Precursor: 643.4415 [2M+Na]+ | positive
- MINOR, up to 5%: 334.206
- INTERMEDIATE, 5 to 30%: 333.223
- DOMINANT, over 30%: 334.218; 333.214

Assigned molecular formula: C17H30N2O3
Instrument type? Bruker timsTOF Pro 2
CE: 20 eV
CCS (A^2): 264.6
